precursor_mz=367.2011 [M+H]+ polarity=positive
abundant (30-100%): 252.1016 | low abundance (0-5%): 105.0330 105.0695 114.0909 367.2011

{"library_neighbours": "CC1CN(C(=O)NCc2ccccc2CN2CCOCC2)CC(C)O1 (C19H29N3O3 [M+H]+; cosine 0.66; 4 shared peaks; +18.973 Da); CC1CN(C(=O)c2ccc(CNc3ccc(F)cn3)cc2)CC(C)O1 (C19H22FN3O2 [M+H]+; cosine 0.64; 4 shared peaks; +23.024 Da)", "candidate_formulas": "C19H30ClF3O (+0.3 ppm), C14H27F5N2O3 (-1.0 ppm), C22H26N2O3 (-1.4 ppm), C13H28FN6O3P (-1.7 ppm); 25 CHNOPSFCl formulas within 5 ppm", "formula": "C22H26N2O3", "fragments": "252.1016 C16H14NO2+, 105.0695 C8H9+", "diagnostic_ions": "105.0330 = benzoyl", "groups": "amide; methoxy; benzene ring; pyrrolidine", "smiles": "COCC1CCN(C(=O)c2ccc(C(=O)NCc3cccc(C)c3)cc2)C1", "instrument": "Orbitrap ID-X", "collision_energy": "NCE 30%"}
